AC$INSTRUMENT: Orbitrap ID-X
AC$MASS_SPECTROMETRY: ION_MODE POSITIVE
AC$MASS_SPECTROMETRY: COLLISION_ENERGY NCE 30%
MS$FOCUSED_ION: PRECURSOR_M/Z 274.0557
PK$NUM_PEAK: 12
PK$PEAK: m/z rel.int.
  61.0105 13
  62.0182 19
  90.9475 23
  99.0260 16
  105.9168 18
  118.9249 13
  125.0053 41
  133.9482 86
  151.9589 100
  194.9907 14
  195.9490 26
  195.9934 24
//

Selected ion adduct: [M+H]+. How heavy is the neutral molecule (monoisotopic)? 273.0493. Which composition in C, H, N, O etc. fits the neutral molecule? C11H15NO3S2. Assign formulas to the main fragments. 125.0053 C6H5OS+, 99.0260 C5H7S+, 62.0182 C2H6S+, 61.0105 C2H5S+.
